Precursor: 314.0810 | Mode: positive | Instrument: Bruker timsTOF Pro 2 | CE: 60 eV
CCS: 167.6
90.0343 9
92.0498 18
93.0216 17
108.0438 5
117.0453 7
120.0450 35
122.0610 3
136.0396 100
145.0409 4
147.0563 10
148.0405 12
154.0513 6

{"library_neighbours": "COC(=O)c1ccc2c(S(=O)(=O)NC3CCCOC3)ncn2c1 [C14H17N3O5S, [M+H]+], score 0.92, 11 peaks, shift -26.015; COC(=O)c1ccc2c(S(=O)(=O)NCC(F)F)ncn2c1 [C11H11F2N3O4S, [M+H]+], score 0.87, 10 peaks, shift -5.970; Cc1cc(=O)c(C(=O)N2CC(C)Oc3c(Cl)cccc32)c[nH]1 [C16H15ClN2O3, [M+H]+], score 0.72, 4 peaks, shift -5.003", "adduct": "[M+H]+", "formula": "C12H15N3O5S", "fragments": "147.0563 C8H7N2O+; 145.0409 C8H5N2O+; 117.0453 C7H5N2+", "smiles": "COC(=O)c1ccc2c(S(=O)(=O)NCC(C)O)ncn2c1", "name": "methyl 1-{[(2S)-2-hydroxypropyl]sulfamoyl}imidazo[1,5-a]pyridine-6-carboxylate"}
